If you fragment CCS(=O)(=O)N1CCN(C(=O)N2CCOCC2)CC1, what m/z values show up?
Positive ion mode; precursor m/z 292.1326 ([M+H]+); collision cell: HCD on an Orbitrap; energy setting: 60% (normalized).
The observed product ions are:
pic 70.0284 intensité 100 C3H4NO+ / pic 114.0546 intensité 22 C5H8NO2+ / pic 42.0337 intensité 20 C2H4N+ / pic 113.0705 intensité 5 C5H9N2O+ / pic 70.0648 intensité 4 C4H8N+ / pic 71.0600 intensité 3 C3H7N2+ / pic 56.0492 intensité 3 C3H6N+ / pic 60.0441 intensité 2 C2H6NO+ / pic 68.0492 intensité 2 C4H6N+ / pic 45.0333 intensité 2 C2H5O+
